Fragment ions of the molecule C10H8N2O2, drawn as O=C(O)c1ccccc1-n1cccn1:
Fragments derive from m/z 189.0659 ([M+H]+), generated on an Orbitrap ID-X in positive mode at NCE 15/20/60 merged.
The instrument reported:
* 89.0384 -> 14
* 90.0337 -> 3
* 95.0490 -> 4
* 104.0255 -> 2
* 116.0494 -> 17
* 120.0443 -> 2
* 130.0286 -> 3
* 130.0399 -> 3
* 134.0599 -> 2
* 142.0525 -> 2
* 144.0443 -> 2
* 163.0501 -> 2
* 171.0552 -> 100
* 189.0658 -> 11
